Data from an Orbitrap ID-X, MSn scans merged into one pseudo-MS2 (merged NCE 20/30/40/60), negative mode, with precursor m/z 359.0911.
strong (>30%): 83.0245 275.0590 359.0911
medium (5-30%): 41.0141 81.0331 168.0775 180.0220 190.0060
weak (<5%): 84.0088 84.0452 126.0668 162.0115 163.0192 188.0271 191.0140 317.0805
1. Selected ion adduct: [M-H]-
2. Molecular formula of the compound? C17H17ClN4O3
3. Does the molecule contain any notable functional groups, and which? amide; benzene ring; indole; morpholine; aryl chloride
4. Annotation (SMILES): Cc1nc(C2CN(C(=O)Cc3c[nH]c4ccc(Cl)cc34)CCO2)no1
